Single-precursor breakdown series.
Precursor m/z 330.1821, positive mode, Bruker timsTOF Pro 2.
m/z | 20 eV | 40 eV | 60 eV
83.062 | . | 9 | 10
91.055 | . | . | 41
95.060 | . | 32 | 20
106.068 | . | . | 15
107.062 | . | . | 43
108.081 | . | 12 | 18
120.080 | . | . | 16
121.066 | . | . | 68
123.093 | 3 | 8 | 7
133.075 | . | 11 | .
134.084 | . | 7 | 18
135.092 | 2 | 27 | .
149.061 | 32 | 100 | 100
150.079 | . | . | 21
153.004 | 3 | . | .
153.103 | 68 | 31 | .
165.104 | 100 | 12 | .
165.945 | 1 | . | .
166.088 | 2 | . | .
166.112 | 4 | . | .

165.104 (C9H13N2O+) is most intense at low collision energy but is overtaken by 149.061 (C9H9O2+) at high collision energy.
PRECURSOR_TYPE:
[M+H]+
Based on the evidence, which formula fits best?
C18H23N3O3
Deduced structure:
COc1ccc(C(=O)NCC2CCOC2c2cnn(C)c2)c(C)c1
What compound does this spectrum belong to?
rac-4-methoxy-2-methyl-N-{[(2R,3S)-2-(1-methyl-1H-pyrazol-4-yl)oxolan-3-yl]methyl}benzamide
